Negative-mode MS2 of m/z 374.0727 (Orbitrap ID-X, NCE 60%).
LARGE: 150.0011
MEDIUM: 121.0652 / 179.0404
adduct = [M+Cl]-
candidate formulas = C18H17N3O2S (-2.5 ppm), C16H11F2N7 (-3.2 ppm), C10H19ClFN7OS (-3.4 ppm), C11H22F4NO2PS (-3.5 ppm); 39 CHNOPSFCl formulas within 5 ppm
formula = C18H17N3O2S
groups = amide, thioether, benzene ring
smiles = CCC(=O)Nc1ccc(SCc2nnc(-c3ccccc3)o2)cc1
name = N-(4-{[(5-PHENYL-1,3,4-OXADIAZOL-2-YL)METHYL]SULFANYL}PHENYL)PROPANAMIDE
